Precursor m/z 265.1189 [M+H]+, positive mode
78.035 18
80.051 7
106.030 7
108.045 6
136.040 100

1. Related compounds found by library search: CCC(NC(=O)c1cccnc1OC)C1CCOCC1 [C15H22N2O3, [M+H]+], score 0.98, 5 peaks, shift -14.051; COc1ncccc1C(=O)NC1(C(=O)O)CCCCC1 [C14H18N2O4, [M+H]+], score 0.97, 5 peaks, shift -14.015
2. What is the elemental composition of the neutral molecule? C13H16N2O4
3. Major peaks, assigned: 136.040 C7H6NO2+; 80.051 C5H6N+; 78.035 C5H4N+
4. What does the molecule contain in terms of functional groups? carboxylic acid; amide; methoxy; pyridine
5. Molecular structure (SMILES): COc1ncccc1C(=O)NC(C)(C(=O)O)C1CC1
6. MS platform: Bruker timsTOF Pro 2
7. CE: 40 eV
8. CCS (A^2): 155.6
